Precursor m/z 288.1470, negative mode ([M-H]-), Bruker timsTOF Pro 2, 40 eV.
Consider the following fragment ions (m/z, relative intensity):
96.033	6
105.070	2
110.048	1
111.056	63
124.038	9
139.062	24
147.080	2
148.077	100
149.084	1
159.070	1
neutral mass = 289.1539
formula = C14H19N5O2
groups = amide, methoxy, benzene ring
smiles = CCc1ccc(C(=O)NC(C)(COC)c2nn[nH]n2)cc1
name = 4-ethyl-N-[1-methoxy-2-(2H-1,2,3,4-tetrazol-5-yl)propan-2-yl]benzamide
